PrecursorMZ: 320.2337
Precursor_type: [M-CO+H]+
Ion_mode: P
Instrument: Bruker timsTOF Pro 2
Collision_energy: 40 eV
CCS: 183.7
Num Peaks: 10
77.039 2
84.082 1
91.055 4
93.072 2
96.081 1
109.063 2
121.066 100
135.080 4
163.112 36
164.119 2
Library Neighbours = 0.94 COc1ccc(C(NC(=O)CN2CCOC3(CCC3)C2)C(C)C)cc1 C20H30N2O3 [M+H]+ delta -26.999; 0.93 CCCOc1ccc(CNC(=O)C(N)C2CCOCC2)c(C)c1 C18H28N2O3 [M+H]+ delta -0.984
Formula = C19H29N3O3
Precursor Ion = C18H30N3O2+
Fragments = 163.112 C11H15O+, 121.066 C8H9O+, 91.055 C7H7+
Diagnostic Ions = 91.055 = benzyl/tropylium
Smiles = CCC1C(=O)NCCN1CC(=O)NC(c1ccc(OC)cc1)C(C)C
